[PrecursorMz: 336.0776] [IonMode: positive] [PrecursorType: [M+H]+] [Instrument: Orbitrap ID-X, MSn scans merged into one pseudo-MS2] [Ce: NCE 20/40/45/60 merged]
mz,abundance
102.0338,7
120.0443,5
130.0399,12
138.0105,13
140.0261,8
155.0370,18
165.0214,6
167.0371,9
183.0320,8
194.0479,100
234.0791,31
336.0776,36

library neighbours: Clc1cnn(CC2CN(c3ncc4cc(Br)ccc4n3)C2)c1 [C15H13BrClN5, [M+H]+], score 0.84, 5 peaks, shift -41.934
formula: C15H15Cl2N5
smiles: Cc1nc(N2CC(Cn3cc(Cl)cn3)C2)c(C#N)c(C)c1Cl
